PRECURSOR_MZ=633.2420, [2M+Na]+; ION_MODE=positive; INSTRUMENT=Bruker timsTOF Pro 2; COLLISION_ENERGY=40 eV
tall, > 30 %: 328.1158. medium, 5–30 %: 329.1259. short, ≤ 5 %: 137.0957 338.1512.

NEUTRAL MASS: 305.1263
FORMULA: C16H19NO5
FRAGMENTS: 328.1158 C16H19NNaO5+
SMILES: O=C(O)COc1ccc(C(=O)N2CCOCC3(CC3)C2)cc1
